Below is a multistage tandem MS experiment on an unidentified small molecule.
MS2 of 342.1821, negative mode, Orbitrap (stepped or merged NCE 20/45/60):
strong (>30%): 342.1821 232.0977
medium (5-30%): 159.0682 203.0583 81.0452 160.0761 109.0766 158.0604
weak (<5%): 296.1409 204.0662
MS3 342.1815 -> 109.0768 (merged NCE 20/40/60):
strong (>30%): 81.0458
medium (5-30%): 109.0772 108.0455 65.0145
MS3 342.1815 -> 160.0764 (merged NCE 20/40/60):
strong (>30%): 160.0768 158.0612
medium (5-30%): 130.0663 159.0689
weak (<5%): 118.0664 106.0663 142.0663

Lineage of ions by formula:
C19H24N3O3- -(C13H15NO3)-> C6H9N2-
C19H24N3O3- -(C9H14N2O2)-> C10H10NO-
Ionized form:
[M-H]-
Best-fit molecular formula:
C19H25N3O3
Which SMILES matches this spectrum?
CCOC(=O)C1=C(C)NC2=C(C(=O)CCC2)C1c1cnn(CC)c1C
